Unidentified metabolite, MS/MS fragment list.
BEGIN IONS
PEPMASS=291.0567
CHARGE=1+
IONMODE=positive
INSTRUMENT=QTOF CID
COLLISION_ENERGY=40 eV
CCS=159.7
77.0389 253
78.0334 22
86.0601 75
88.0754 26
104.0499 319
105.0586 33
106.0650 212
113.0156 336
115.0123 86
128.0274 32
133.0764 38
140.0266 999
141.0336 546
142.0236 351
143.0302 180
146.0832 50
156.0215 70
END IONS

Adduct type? [M+H]+. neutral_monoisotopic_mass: 290.0492. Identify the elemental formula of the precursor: C11H16ClN2O3S+. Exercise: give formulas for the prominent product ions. 140.0266 C7H7ClN+, 113.0156 C6H6Cl+, 106.0650 C7H8N+, 104.0499 C7H6N+, 77.0389 C6H5+. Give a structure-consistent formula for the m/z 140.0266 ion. C7H7ClN+. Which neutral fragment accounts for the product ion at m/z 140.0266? C4H9NO3S. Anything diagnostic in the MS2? 77.0389 = phenyl. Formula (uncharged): C11H15ClN2O3S. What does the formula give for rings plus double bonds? 5. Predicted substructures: aniline nitrogen, sulfonamide, benzene ring, morpholine, aryl chloride. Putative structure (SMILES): Cc1ccc(NS(=O)(=O)N2CCOCC2)cc1Cl. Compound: N-(3-chloro-4-methylphenyl)morpholine-4-sulfonamide.
